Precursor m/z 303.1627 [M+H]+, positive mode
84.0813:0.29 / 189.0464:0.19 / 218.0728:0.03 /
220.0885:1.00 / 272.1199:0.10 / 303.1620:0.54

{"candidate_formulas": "C16H19FN4O (+3.8 ppm), C8H23FN6O3S (+5.9 ppm), C11H19F5N4 (+8.1 ppm), C11H22N6O2S (+9.7 ppm); 23 CHNOPSFCl formulas within 10 ppm", "formula": "C16H19FN4O", "precursor_ion": "C16H20FN4O+", "fragments": "220.0885 C11H11FN3O+, 189.0464 C10H6FN2O+, 84.0813 C5H10N+", "rdbe": "9", "smiles": "n1c(C(=O)N(C)C2CCNCC2)ccn1-c1ccccc1F", "instrument": "Bruker timsTOF Pro 2", "collision_energy": "20 eV"}
